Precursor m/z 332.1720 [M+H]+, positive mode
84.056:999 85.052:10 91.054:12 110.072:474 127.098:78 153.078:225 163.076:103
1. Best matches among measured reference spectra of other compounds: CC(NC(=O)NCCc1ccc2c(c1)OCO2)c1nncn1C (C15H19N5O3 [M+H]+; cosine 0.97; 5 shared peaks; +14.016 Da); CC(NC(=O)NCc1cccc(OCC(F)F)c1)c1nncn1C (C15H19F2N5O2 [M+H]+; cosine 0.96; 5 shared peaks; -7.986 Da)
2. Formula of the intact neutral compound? C16H21N5O3
3. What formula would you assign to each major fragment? 153.078 C6H9N4O+; 110.072 C5H8N3+; 84.056 C3H6N3+
4. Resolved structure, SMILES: CC(NC(=O)NCCc1ccc2c(c1)OCCO2)c1nncn1C
5. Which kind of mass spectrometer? Bruker timsTOF Pro 2
6. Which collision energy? 40 eV
7. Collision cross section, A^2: 168.1
